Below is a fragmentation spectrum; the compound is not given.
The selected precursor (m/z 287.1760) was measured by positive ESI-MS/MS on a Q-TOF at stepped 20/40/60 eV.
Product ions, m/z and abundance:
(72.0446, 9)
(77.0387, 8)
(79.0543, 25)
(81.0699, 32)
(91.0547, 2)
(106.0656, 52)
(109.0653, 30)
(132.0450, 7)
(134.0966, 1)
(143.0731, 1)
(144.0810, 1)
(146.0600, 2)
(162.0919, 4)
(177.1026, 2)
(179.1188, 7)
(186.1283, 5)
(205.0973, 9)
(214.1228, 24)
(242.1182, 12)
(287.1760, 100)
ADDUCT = [M+H]+
FORMULA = C17H22N2O2
SMILES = CN(C)C(=O)Cc1ccc(NC(=O)C2C3CCCC32)cc1
NAME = N-{4-[(dimethylcarbamoyl)methyl]phenyl}bicyclo[3.1.0]hexane-6-carboxamide
